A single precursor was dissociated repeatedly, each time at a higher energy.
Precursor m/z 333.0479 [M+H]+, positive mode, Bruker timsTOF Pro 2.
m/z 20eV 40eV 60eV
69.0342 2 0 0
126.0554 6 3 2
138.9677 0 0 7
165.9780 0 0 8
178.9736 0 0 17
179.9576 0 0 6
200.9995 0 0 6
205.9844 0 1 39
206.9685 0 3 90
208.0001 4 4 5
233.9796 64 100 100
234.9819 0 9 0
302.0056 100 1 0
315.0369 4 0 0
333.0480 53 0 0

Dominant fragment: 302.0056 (C13H8N3O2S2+) at low energy, 233.9796 (C9H4N3OS2+) at high energy.
Main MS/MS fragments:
302.0056 C13H8N3O2S2+; 233.9796 C9H4N3OS2+; 205.9844 C8H4N3S2+
What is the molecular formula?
C14H12N4O2S2
Suggested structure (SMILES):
CNC(=O)C1(C(=O)Nc2nc3ccc4scnc4c3s2)CC1
